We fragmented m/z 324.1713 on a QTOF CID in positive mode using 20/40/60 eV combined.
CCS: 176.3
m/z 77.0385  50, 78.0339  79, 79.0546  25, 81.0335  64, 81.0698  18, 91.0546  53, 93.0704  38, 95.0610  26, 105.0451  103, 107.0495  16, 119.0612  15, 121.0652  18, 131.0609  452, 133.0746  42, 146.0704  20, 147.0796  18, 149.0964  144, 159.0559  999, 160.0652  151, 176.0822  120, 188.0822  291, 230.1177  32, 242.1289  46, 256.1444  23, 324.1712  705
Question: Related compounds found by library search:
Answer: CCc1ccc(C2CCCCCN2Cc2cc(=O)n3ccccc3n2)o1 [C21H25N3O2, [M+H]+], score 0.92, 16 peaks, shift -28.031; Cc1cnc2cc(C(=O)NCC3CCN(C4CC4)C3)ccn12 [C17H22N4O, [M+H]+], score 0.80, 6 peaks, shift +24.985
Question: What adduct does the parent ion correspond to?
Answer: [M+H]+
Question: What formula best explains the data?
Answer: C19H21N3O2
Question: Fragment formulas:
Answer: 188.0822 C10H10N3O+, 159.0559 C9H7N2O+, 131.0609 C8H7N2+
Question: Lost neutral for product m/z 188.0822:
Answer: C9H12O
Question: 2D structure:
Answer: CC1CCN(Cc2cc(=O)n3ccccc3n2)C(c2ccco2)C1
